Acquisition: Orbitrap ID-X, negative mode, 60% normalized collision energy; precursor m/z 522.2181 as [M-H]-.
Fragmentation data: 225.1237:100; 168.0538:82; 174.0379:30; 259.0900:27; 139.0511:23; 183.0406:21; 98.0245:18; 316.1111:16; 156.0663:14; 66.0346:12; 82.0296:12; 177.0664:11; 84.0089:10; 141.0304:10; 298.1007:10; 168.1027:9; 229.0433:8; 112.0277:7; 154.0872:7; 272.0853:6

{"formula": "C27H33N5O4S", "class": "Amino acids, peptides, and analogues", "smiles": "Cc1ncsc1-c1ccc(CNC(=O)C2CC(O)CN2C(=O)C(NC(=O)C2(C#N)CC2)C(C)(C)C)cc1"}
